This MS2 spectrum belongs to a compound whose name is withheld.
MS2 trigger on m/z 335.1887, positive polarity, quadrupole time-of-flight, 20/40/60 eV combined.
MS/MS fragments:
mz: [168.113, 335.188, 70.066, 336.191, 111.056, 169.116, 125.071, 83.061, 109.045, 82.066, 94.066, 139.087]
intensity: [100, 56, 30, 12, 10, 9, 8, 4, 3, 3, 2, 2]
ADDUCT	[M+H]+
PRECURSOR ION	C17H24FN4O2+
FORMULA	C17H23FN4O2
SMILES	CN(Cc1ccccc1F)C(=O)CN1CCC2C(C1)NC(=O)N2C
